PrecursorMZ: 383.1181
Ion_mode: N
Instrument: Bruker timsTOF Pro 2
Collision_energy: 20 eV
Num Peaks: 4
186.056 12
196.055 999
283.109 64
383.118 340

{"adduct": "[M-H]-", "neutral_mass": "384.1256", "formula": "C19H20N4O3S", "smiles": "C1CCC(C(=O)Nc2nccs2)N1C(=O)Cc1c[nH]c2ccc(OC)cc12"}
